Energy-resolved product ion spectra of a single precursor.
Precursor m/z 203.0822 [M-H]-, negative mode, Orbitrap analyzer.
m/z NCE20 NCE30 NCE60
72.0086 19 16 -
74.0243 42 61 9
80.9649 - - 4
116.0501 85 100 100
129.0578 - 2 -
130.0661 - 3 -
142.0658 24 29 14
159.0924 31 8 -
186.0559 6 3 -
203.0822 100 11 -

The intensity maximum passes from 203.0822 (C11H11N2O2-) at low energy to 116.0501 (C8H6N-) at high energy.
1. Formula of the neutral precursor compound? C11H12N2O2
2. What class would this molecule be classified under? Indoles and derivatives / Indolyl carboxylic acids and derivatives
3. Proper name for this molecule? tryptophan
4. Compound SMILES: NC(Cc1c[nH]c2ccccc12)C(=O)O
5. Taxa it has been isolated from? Atractylodes lancea, Solanum lycopersicum, Caenorhabditis elegans and others
